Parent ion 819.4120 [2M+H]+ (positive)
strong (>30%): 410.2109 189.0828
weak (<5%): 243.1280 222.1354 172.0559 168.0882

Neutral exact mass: 409.2026. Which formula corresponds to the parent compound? C21H24FN7O. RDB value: 13. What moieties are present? amide; benzene ring; pyrazole; aryl fluoride. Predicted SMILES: CC1(C)Cc2c(cnn2-c2ccccc2F)CN(C(=O)c2nc3n(n2)CCCN3)C1. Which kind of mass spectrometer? Bruker timsTOF Pro 2. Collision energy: 60 eV. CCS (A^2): 269.7.
